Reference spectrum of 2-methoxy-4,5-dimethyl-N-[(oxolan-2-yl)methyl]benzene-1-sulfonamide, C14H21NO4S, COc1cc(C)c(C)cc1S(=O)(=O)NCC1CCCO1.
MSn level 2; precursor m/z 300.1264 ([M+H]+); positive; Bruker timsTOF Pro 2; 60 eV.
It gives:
INTENSE (>30%): 105.070 [C8H9+]; 103.054 [C8H7+]; 91.054 [C7H7+]; 79.054; 77.039 [C6H5+]
MODERATE (5-30%): 120.057 [C8H8O+]; 119.049 [C8H7O+]; 108.057; 105.033; 84.081 [C5H10N+]; 65.038 [C5H5+]
FAINT (<5%): 123.081 [C8H11O+]; 115.055 [C9H7+]; 107.050; 93.068 [C7H9+]; 67.054 [C5H7+]
